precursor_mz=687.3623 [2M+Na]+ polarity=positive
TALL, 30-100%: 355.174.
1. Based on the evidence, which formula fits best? C17H24N4O3
2. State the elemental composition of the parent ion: C34H48N8NaO6+
3. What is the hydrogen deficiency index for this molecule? 8
4. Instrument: Bruker timsTOF Pro 2
5. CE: 40 eV
6. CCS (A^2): 256.1
